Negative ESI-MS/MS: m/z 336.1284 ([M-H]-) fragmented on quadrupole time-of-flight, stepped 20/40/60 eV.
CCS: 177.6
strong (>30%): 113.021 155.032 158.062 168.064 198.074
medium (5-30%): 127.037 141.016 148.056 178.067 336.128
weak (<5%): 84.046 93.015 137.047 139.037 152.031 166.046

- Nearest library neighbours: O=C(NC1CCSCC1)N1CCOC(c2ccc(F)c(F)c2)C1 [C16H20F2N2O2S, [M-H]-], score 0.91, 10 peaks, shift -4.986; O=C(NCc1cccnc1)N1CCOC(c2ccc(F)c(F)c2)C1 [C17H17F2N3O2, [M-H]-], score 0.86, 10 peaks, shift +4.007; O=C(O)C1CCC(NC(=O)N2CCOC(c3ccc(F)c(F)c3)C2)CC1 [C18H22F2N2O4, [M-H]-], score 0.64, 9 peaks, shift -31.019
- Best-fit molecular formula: C15H17F2N5O2
- Any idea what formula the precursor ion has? C15H16F2N5O2-
- Interpreted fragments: 198.074 C10H10F2NO-, 168.064 C9H8F2N-, 155.032 C8H5F2O-
- Assigned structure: c1(C2CN(C(=O)NCc3ncnn3C)CCO2)ccc(F)c(F)c1
